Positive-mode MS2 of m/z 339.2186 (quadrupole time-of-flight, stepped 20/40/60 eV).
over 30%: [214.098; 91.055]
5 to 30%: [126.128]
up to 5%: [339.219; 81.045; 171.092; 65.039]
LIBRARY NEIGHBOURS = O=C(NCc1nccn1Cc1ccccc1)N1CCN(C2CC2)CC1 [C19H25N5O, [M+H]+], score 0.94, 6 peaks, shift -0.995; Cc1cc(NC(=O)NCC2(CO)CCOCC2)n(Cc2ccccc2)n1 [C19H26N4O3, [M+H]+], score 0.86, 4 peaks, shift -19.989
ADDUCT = [M+H]+
NEUTRAL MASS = 338.2107
CANDIDATE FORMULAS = C20H26N4O (+2.0 ppm), C15H32FN2O3P (-6.3 ppm), C13H23FN10 (+6.5 ppm), C17H32F2O2S (+6.6 ppm); 25 CHNOPSFCl formulas within 10 ppm
FORMULA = C20H26N4O
FRAGMENTS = 214.098 C12H12N3O+; 126.128 C8H16N+; 91.055 C7H7+
SMILES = O=C(NCc1nccn1Cc1ccccc1)N(C1CCCC1)C1CC1
